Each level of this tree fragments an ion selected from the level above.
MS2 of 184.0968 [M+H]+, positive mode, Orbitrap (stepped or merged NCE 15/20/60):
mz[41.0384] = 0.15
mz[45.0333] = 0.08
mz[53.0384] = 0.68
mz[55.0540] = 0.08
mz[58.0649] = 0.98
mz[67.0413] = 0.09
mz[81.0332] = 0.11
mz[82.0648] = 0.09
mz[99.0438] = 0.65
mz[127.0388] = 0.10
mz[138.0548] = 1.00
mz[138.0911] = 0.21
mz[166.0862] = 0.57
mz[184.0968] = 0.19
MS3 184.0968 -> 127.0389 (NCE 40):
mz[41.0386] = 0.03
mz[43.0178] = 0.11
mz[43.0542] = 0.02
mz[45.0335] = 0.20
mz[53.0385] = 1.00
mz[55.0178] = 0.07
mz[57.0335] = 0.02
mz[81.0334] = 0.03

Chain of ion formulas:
C9H14NO3+ -(C3H7N)-> C6H7O3+
formula: C9H13NO3
smiles: O=C(O)C1(C(=O)NC2CC2)CCC1
